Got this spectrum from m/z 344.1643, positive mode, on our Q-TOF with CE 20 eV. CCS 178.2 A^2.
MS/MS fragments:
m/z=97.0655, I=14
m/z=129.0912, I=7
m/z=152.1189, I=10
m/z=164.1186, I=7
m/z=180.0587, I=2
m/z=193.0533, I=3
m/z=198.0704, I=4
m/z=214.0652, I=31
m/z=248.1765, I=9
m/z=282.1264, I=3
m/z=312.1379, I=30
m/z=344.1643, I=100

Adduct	[M+H]+
Candidate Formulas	C15H25N3O4S (+1.3 ppm), C13H24F3N3O2S (+8.4 ppm), C12H29N3O4S2 (-8.5 ppm), C11H27ClN5O3P (+8.8 ppm); 50 CHNOPSFCl formulas within 10 ppm
Formula	C15H25N3O4S
Smiles	C1(C(CS(=O)(=O)N2CCCC(c3ccn[nH]3)C2)OC)CCOC1
